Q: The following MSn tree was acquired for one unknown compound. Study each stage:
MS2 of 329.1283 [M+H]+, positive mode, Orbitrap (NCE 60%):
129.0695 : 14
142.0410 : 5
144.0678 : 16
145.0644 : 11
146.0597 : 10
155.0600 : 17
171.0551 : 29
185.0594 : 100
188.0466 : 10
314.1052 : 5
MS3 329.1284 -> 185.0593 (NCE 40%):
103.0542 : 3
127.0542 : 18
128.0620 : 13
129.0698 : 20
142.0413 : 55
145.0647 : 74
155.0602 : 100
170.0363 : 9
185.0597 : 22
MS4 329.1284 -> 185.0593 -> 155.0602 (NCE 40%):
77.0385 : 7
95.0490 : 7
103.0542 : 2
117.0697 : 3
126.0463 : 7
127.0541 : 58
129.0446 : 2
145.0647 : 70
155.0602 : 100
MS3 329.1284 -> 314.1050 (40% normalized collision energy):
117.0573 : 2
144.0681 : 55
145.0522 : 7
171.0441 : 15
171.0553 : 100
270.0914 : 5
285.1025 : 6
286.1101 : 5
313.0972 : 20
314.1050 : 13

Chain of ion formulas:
C21H17N2O2+ -(C9H8N2)-> C12H9O2+
C21H17N2O2+ -(CH3)-> C20H14N2O2+
1. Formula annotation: C21H16N2O2
2. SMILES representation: COc1cc2ccccc2cc1C(=O)Nc1cccc2ncccc12
3. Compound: 3-methoxy-N-(5-quinolinyl)-2-naphthamide
